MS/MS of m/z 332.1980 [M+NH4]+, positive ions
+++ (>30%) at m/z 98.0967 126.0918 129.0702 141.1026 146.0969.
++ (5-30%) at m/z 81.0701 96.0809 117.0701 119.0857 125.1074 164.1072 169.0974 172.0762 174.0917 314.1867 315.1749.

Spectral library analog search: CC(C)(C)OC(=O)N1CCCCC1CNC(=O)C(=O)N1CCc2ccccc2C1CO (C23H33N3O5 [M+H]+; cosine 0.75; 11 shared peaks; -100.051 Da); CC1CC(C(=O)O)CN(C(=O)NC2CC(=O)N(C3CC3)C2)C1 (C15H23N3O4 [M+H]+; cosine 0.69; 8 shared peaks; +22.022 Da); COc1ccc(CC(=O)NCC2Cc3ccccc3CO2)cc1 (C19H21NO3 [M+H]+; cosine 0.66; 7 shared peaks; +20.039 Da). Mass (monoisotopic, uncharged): 314.1630. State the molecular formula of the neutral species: C18H22N2O3. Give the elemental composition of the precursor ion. C18H26N3O3+. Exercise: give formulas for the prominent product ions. 146.0969 C10H12N+; 141.1026 C7H13N2O+; 129.0702 C10H9+; 126.0918 C7H12NO+; 98.0967 C6H12N+. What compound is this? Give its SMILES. COc1ccc(C(=O)N2CCCC3C(=O)NCC32)cc1C1CC1. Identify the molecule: (4aR,7aS)-1-(3-cyclopropyl-4-methoxybenzoyl)-octahydro-1H-pyrrolo[3,4-b]pyridin-5-one. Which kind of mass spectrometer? Bruker timsTOF Pro 2. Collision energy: 40 eV. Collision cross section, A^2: 182.0.
